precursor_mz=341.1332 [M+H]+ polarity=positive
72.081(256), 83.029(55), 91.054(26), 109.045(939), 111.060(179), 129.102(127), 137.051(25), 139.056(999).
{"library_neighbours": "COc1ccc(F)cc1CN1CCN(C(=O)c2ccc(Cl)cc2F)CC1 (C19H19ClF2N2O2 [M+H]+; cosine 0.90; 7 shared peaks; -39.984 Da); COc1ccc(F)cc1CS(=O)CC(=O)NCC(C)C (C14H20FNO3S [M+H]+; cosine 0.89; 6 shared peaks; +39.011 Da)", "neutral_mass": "340.1257", "formula": "C16H21FN2O3S", "rdbe": "7", "groups": "amide; methoxy; thioether; benzene ring; pyrrolidine; aryl fluoride", "smiles": "Fc1ccc(OC)c(CSCC(=O)NCC(=O)N2CCCC2)c1", "instrument": "Bruker timsTOF Pro 2", "collision_energy": "40 eV", "ccs": "170.0"}
